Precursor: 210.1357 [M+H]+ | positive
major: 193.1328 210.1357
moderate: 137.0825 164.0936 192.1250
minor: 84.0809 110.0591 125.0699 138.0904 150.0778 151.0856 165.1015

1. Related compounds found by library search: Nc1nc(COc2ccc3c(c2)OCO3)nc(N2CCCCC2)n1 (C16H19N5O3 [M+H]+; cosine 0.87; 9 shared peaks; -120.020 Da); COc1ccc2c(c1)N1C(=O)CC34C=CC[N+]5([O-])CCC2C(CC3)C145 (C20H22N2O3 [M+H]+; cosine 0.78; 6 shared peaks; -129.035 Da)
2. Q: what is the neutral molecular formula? C9H15N5O
3. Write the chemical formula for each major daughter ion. 193.1328 C9H15N5+, 164.0936 C7H10N5+, 137.0825 C6H9N4+
4. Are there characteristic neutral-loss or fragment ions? 84.0809 = tetrahydropyridinium (piperidine type)
5. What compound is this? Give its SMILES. N=c1nc(N2CCCCC2)cc(N)n1O
6. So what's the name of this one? minoxidil
7. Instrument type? Orbitrap ID-X
8. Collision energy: 20% (normalized)
